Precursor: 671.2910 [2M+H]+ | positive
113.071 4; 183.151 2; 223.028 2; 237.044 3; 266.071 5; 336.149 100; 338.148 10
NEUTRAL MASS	335.1416
FORMULA	C15H21N5O2S
SMILES	c1scnc1-c1nnc(C(=O)N2CCN(C)C(C(C)(C)C)C2)o1
NAME	2-tert-butyl-1-methyl-4-[5-(1,3-thiazol-4-yl)-1,3,4-oxadiazole-2-carbonyl]piperazine
INSTRUMENT	Bruker timsTOF Pro 2
COLLISION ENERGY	40 eV
CCS	259.8
